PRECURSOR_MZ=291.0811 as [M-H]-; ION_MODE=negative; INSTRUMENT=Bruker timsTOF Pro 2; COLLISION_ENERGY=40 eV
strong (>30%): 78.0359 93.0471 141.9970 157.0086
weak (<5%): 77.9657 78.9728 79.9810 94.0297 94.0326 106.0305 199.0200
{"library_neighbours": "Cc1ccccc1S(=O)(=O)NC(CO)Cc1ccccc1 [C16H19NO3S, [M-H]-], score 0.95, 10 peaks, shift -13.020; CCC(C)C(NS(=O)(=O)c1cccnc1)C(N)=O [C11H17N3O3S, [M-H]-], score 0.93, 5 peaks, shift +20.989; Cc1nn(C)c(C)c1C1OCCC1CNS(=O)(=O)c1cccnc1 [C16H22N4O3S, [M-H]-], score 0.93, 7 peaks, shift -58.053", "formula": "C14H16N2O3S", "fragments": "157.0086 C5H5N2O2S-, 141.9970 C5H4NO2S-, 78.0359 C5H4N-", "rdbe": "8", "smiles": "O=S(=O)(NC(CO)Cc1ccccc1)c1cccnc1"}
